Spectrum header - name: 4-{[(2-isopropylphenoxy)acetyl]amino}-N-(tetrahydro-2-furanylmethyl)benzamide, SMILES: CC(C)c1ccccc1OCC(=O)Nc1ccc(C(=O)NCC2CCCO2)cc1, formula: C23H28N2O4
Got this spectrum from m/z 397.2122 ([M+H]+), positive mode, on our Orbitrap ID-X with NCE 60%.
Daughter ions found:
105.0569 (96), 120.0441 (95), 121.0281 (29), 121.0644 (37), 132.0441 (98), 133.0519 (74), 160.0391 (100), 296.1295 (20)
